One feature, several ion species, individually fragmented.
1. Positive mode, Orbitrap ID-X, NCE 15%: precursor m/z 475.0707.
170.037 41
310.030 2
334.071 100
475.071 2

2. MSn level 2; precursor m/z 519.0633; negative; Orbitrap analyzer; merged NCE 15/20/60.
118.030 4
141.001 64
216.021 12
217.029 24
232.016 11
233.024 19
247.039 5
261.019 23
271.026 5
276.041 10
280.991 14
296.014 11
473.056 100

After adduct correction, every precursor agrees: 474.0634 from 475.0707 as [M+H]+; 474.0651 from 519.0633 as [M+HCOO]-.
{"formula": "C22H19ClN2O6S", "fragments": "from the [M+HCOO]- precursor, 473.056 C22H18ClN2O6S-; 141.001 C6H5O2S-; 118.030 C7H4NO-", "smiles": "COc1ccc(Cl)cc1N(CC(=O)Nc1ccc2c(c1)OCO2)S(=O)(=O)c1ccccc1"}
